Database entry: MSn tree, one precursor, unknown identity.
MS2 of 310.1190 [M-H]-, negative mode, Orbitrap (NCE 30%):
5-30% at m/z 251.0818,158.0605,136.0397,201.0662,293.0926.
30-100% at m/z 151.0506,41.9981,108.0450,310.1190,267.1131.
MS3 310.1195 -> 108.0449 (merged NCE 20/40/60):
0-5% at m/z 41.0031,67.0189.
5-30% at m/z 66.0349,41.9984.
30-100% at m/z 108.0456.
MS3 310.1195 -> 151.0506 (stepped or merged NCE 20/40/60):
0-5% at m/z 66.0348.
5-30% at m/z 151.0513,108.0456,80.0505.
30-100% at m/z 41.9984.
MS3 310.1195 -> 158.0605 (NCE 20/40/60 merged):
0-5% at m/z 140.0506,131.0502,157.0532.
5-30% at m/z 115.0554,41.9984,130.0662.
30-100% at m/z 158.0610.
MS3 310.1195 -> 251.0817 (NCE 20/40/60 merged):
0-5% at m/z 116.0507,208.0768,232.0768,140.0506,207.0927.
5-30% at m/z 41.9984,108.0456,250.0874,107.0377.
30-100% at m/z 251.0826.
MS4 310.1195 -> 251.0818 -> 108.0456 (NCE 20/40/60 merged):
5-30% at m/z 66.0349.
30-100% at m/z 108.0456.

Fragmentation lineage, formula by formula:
C17H16N3O3- -(C11H10N2O2)-> C6H6NO-
C17H16N3O3- -(C10H9NO)-> C7H7N2O2-
C17H16N3O3- -(C7H8N2O2)-> C10H8NO-
C17H16N3O3- -(C2H5NO)-> C15H11N2O2- -(C9H5NO)-> C6H6NO-
Formula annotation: C17H17N3O3
Inferred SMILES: Cc1cc(C(=O)N2Cc3ccccc3CC2C(N)=O)cc(=O)[nH]1
